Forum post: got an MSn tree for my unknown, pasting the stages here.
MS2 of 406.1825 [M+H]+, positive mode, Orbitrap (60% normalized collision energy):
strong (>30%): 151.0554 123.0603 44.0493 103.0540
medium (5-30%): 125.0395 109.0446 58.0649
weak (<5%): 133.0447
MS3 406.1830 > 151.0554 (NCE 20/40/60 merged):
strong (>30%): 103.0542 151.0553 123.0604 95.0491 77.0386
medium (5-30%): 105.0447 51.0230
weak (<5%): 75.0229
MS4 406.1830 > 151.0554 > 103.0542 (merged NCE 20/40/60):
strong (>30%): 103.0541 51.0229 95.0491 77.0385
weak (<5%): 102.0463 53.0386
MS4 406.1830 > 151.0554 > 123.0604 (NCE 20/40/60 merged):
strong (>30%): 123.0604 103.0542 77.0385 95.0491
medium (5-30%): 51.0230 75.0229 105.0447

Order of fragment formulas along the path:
C22H26F2NO4+ -(C13H18FNO3)-> C9H8FO+ -(CHFO)-> C8H7+
C22H26F2NO4+ -(C13H18FNO3)-> C9H8FO+ -(CO)-> C8H8F+
Which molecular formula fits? C22H25F2NO4. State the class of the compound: 1-benzopyrans. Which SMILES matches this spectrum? OC(CNCC(O)C1CCc2cc(F)ccc2O1)C1CCc2cc(F)ccc2O1. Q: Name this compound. Levonebivolol.
